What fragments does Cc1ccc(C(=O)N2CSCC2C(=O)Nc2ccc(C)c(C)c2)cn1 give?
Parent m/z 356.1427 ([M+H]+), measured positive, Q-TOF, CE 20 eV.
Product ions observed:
mz,intensity
92.0504,3
120.0451,100
207.0592,68
235.0544,52
356.1435,8
CCS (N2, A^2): 186.3
